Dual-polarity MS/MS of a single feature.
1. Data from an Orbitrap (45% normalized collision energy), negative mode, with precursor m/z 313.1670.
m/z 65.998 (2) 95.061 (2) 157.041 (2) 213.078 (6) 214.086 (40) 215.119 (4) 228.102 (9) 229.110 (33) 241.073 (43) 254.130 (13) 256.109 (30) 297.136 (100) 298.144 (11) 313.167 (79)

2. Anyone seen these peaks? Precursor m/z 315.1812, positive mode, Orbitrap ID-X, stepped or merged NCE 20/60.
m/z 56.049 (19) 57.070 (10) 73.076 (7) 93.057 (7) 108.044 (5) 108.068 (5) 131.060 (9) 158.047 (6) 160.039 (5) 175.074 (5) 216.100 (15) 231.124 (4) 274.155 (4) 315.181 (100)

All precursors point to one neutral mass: 314.1743 from 313.1670 as [M-H]-; 314.1739 from 315.1812 as [M+H]+.
Q: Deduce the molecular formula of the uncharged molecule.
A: C17H22N4O2
Q: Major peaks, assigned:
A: from the [M+H]+ precursor, 216.100 C11H12N4O+; 131.060 C8H7N2+; 93.057 C6H7N+; 57.070 C4H9+; 56.049 C3H6N+
Q: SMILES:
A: COc1cc(Nc2ccc(NC(=O)CC(C)C)cc2)nc(C)n1
